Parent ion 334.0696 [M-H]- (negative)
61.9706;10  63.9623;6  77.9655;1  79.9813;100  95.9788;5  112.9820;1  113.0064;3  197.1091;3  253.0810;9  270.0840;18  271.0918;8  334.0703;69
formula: C15H17N3O2S2
precursor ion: C15H16N3O2S2-
fragments: 253.0810 C15H13N2S-; 79.9813 H2NO2S-; 61.9706 NOS-
smiles: S(N)(=O)(=O)c1cnc(NCC2CC23CCc2ccccc23)s1
instrument: Bruker timsTOF Pro 2
collision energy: 20/40/60 eV combined
ccs: 182.0
